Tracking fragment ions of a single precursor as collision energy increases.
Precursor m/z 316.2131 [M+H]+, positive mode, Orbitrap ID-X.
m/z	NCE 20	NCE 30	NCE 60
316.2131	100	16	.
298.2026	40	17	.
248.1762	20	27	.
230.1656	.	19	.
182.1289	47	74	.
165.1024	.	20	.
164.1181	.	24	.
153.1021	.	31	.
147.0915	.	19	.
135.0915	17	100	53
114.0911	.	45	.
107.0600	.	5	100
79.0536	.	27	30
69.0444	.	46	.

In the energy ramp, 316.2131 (C17H26N5O+) starts as the base peak and 107.0600 (C6H7N2+) ends as it.
1. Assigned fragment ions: 298.2026 C17H24N5+; 248.1762 C14H22N3O+; 230.1656 C14H20N3+; 182.1289 C9H16N3O+; 165.1024 C9H13N2O+; 164.1181 C9H14N3+; 153.1021 C8H13N2O+; 147.0915 C9H11N2+
2. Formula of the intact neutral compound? C17H25N5O
3. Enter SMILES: OC1CC(Cn2cccn2)CC1NCc1cc(C2CCC2)[nH]n1
